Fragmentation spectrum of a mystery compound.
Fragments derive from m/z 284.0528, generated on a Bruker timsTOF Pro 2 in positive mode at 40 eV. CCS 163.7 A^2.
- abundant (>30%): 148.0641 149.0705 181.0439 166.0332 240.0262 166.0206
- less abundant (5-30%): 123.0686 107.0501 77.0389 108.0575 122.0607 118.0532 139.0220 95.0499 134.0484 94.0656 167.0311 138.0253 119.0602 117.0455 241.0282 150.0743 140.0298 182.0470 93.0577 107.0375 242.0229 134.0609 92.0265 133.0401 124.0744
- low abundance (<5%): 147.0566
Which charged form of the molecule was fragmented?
[M+H]+
Anyone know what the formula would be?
C11H13N3O2S2
Structure, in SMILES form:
COc1cccc(Nc2nnc(SCCO)s2)c1
Give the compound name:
2-({5-[(3-methoxyphenyl)amino]-1,3,4-thiadiazol-2-yl}sulfanyl)ethan-1-ol
